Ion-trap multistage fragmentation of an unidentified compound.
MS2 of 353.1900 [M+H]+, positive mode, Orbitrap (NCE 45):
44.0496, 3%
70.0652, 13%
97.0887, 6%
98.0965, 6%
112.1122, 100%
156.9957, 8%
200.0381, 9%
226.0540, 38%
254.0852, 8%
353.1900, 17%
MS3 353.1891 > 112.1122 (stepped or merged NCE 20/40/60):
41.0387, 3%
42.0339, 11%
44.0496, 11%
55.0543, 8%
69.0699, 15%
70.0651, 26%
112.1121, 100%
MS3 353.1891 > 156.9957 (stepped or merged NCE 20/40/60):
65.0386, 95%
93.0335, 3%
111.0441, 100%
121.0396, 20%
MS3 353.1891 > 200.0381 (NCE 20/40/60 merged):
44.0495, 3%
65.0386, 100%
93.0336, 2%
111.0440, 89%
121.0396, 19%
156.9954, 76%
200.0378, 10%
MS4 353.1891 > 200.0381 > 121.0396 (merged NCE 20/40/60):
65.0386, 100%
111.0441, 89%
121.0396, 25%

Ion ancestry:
C18H29N2O3S+ -(C11H15NO3S)-> C7H14N+
C18H29N2O3S+ -(C12H24N2)-> C6H5O3S+
C18H29N2O3S+ -(C10H19N)-> C8H10NO3S+
{"formula": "C18H28N2O3S", "class": "Benzenesulfonamides", "smiles": "CC1CCN(CCC2CCCN2S(=O)(=O)c2cccc(O)c2)CC1"}
